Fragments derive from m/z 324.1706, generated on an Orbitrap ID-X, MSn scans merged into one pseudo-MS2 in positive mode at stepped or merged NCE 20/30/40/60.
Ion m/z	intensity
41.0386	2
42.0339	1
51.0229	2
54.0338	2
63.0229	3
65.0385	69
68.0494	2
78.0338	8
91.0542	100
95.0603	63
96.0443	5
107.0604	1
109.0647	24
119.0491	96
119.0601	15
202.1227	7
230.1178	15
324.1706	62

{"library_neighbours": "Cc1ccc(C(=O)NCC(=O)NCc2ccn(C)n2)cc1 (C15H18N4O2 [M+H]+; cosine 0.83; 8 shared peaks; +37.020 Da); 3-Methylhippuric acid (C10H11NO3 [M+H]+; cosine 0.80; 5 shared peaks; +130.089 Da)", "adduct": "[M+H]+", "formula": "C19H21N3O2", "fragments": "119.0491 C8H7O+; 91.0542 C7H7+; 65.0385 C5H5+", "groups": "amide, benzene ring, pyridine, piperidine", "smiles": "Cc1ccc(C(=O)N2CCCC(C(=O)Nc3ccncc3)C2)cc1", "name": "1-(4-methylbenzoyl)-N-(pyridin-4-yl)piperidine-3-carboxamide"}
